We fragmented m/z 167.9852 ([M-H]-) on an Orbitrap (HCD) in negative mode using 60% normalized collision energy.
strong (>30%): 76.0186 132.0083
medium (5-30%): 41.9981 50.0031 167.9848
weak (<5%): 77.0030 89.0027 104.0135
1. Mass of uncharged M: 168.9931
2. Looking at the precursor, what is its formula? C7H3ClNO2-
3. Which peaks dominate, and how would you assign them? 132.0083 C7H2NO2-, 41.9981 CNO-
4. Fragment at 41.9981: CNO-
5. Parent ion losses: ClH (hydrogen chloride) to 132.0083
6. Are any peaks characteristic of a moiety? 41.9981 = cyanate
7. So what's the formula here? C7H4ClNO2
8. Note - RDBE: 6
9. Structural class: Benzoxazoles / Benzoxazolones
10. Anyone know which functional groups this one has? benzene ring; aryl chloride
11. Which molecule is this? chlorzoxazone
12. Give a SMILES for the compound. c1cc(Cl)cc2[nH]c(=O)oc12
